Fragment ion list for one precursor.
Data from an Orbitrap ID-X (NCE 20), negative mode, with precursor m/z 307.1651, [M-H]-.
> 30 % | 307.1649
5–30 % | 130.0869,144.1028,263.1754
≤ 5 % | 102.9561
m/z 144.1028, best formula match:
C7H14NO2-
Determine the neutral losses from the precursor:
CO2 (carbon dioxide) to 263.1754
Assigned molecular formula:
C16H24N2O4
Assigned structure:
CC(C)CC(NC(=O)C(O)C(N)Cc1ccccc1)C(=O)O
Title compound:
Bestatin
